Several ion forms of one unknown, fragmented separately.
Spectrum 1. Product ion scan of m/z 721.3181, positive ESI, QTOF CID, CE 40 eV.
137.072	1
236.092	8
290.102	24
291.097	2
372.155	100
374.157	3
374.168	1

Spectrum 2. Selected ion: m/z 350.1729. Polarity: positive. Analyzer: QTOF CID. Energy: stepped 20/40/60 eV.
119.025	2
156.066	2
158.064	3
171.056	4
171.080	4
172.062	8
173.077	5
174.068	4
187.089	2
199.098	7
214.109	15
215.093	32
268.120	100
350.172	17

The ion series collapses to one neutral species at 349.1644 from 721.3181 as [2M+Na]+, 349.1656 from 350.1729 as [M+H]+.
- Deduce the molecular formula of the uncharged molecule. C18H19N7O
- What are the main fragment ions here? from the [2M+Na]+ precursor, 372.155 C18H19N7NaO+, 290.102 C14H13N5NaO+, 236.092 C11H11N5Na+
- Which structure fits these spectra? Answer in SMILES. Cc1cnn(CCc2nc(-c3ccc(-n4nc(C)cc4C)nc3)no2)c1
- Any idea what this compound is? 2-(3,5-dimethyl-1H-pyrazol-1-yl)-5-{5-[2-(4-methyl-1H-pyrazol-1-yl)ethyl]-1,2,4-oxadiazol-3-yl}pyridine
